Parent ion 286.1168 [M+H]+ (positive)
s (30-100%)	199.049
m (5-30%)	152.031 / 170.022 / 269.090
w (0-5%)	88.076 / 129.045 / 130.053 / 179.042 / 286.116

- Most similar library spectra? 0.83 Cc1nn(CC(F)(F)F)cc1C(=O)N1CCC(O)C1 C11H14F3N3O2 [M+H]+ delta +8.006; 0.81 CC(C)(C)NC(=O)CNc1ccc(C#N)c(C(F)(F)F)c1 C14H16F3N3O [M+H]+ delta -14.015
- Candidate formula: C13H14F3N3O
- Note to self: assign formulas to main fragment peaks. 269.090 C13H12F3N2O+; 199.049 C9H6F3N2+; 170.022 C8H3F3N+
- Neutral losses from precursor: H3N (ammonia) to 269.090
- Propose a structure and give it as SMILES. CC(C)(CNc1ccc(C#N)c(C(F)(F)F)c1)C(N)=O
- Any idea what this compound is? 3-{[4-cyano-3-(trifluoromethyl)phenyl]amino}-2,2-dimethylpropanamide
- Instrument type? Bruker timsTOF Pro 2
- Collision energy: 20/40/60 eV combined
- Collision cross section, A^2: 167.8
